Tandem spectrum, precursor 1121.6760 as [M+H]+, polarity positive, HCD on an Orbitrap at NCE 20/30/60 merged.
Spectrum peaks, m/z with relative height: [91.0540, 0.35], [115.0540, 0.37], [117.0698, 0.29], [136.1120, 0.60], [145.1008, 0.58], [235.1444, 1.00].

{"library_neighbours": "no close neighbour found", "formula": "C62H84N14O6", "precursor_ion": "C62H85N14O6+", "diagnostic_ions": "91.0540 = benzyl/tropylium", "smiles": "CNC(C)C(=O)NC1CCCCC2CCC(C(=O)NC(c3ccccc3)c3cn(CCCCc4ccc(CCCCn5cc(C(NC(=O)C6CCC7CCCCC(NC(=O)C(C)NC)C(=O)N76)c6ccccc6)nn5)cc4)nn3)N2C1=O"}
